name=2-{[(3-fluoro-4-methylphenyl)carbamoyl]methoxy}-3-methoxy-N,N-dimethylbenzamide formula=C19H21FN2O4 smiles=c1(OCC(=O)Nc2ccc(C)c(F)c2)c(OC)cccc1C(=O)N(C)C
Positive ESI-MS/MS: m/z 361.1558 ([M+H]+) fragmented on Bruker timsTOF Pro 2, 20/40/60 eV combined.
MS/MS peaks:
BEGIN PEAKS
151.0399 (100)
138.0722 (68) "C8H9FN+"
288.1040 (54) "C16H15FNO3+"
316.0984 (52) "C17H15FNO4+"
361.1572 (35) "C19H22FN2O4+"
208.0974 (25) "C11H14NO3+"
109.0461 (9) "C7H6F+"
136.0163 (7)
236.0928 (7) "C12H14NO4+"
108.0212 (6)
END PEAKS
CCS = 186.1
